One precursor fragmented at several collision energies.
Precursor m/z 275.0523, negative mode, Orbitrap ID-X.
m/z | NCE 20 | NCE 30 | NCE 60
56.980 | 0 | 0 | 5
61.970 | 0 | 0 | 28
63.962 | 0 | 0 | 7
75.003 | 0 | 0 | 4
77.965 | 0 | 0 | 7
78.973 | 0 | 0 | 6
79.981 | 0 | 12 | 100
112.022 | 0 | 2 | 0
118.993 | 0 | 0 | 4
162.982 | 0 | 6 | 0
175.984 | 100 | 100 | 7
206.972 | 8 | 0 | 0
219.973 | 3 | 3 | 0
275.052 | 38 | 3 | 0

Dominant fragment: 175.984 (C5H6NO2S2-) at low energy, 79.981 (H2NO2S-) at high energy.
{"adduct": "[M-H]-", "fragments": "175.984 C5H6NO2S2-; 79.981 H2NO2S-; 61.970 NOS-", "formula": "C10H16N2O3S2", "smiles": "CCC(C)NC(=O)c1cc(S(N)(=O)=O)c(C)s1"}
